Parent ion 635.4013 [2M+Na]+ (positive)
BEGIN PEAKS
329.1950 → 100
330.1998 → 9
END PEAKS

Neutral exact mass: 306.2056. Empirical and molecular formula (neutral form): C16H26N4O2. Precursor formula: C32H52N8NaO4+. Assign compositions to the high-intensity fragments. 329.1950 C16H26N4NaO2+. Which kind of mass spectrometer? Bruker timsTOF Pro 2. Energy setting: stepped 20/40/60 eV. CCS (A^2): 255.8.
